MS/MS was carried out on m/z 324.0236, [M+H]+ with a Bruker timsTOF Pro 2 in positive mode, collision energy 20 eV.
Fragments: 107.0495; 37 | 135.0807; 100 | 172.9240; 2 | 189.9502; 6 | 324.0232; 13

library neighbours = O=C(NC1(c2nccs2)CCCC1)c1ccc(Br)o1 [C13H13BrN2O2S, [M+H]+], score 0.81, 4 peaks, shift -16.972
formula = C14H14BrNO3
smiles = o1cc(C(=O)NC(C)Cc2ccc(O)cc2)cc1Br
